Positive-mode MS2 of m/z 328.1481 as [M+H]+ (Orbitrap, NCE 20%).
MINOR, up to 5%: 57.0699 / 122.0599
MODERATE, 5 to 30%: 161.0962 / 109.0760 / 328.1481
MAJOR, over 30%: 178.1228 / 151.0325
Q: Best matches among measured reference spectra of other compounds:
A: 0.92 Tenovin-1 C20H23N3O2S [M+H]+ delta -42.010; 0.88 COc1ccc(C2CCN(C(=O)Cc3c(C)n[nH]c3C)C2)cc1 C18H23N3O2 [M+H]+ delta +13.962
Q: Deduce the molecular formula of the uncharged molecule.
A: C18H21N3OS
Q: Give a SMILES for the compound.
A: CC(C)(C)c1ccc(C(=O)NC(=S)Nc2ccc(N)cc2)cc1
Q: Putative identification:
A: Tenovin-3
